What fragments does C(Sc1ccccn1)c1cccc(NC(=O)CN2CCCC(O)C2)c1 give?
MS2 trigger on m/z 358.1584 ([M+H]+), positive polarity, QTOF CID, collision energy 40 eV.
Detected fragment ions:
84.0806 6 C5H10N+
94.0647 2 C6H8N+
96.0809 13 C6H10N+
112.0759 19 C6H10NO+
114.0916 100 C6H12NO+
201.1392 2 C13H17N2+
219.1497 6 C13H19N2O+
